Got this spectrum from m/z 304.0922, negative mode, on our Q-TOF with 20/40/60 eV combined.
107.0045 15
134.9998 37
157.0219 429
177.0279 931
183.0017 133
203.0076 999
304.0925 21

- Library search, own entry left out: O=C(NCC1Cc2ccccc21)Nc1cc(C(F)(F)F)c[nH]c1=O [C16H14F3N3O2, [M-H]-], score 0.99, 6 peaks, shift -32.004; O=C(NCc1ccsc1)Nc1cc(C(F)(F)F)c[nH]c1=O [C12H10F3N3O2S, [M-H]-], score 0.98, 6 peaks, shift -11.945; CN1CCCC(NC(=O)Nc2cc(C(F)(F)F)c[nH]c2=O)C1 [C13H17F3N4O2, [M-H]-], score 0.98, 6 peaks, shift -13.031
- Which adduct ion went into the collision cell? [M-H]-
- Give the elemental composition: C12H14F3N3O3
- Proposed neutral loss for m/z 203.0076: C5H11NO
- Which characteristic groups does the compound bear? urea; pyridine; trifluoromethyl
- Structure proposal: O=C(NCC1CCOC1)Nc1cc(C(F)(F)F)c[nH]c1=O
- Chemical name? 1-[2-oxo-5-(trifluoromethyl)-1,2-dihydropyridin-3-yl]-3-[(oxolan-3-yl)methyl]urea
